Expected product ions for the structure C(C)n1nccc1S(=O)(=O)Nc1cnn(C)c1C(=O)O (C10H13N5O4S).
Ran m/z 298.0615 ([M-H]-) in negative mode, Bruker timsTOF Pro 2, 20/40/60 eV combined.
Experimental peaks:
- STRONG (>30%): 254.072 [C9H12N5O2S-]
- MEDIUM (5-30%): 67.029 [C3H3N2-] 95.061 [C5H7N2-] 159.023 [C5H7N2O2S-] 226.040 [C7H8N5O2S-] 298.061 [C10H12N5O4S-]
- WEAK (<5%): 129.984 239.048
Ion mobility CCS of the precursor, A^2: 168.2
